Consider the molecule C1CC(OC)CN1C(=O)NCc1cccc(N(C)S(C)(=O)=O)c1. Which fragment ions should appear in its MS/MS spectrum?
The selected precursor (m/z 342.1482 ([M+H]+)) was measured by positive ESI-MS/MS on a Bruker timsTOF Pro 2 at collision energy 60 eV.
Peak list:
**Mid-size peaks (5-30%)** 89.0396, 108.0816, 198.0593
**Big peaks (>30%)** 70.0659, 78.0472, 90.0469, 91.0550, 100.0404, 102.0921, 118.0660, 119.0734, 120.0812
Ion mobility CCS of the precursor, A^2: 173.5
